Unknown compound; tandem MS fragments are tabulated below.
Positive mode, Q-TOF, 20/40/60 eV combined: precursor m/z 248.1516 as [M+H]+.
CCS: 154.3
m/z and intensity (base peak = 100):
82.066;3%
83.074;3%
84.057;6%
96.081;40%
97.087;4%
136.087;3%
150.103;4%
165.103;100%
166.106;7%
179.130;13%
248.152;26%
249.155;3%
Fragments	179.130 C9H15N4+; 165.103 C9H13N2O+; 150.103 C8H12N3+; 96.081 C6H10N+; 84.057 C3H6N3+; 83.074 C5H9N+
Formula	C12H17N5O
Smiles	Cc1nc(C2CCCCN2Cc2ccon2)n[nH]1
